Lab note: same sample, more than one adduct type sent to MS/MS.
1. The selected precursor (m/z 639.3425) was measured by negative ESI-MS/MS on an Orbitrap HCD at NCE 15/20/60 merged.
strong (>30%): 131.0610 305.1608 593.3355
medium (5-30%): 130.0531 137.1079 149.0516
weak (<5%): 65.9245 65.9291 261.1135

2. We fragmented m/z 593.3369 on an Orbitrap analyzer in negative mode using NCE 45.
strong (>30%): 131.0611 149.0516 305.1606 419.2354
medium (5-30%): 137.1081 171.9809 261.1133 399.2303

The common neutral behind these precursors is 594.3443 from 639.3425 as [M+HCOO]-; 594.3442 from 593.3369 as [M-H]-.
Question: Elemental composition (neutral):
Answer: C31H43FN8O3
Question: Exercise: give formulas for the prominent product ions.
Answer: from the [M+HCOO]- precursor, 593.3355 C31H42FN8O3-; 137.1079 C8H13N2-; 131.0610 C8H7N2-
Question: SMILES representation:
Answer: NCCOCCOCCNC(=O)Cc1ccc(Nc2nc(NCc3ccc(F)cc3)nc(NCC3CCCCC3)n2)cc1
Question: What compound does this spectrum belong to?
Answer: AP-III-a4
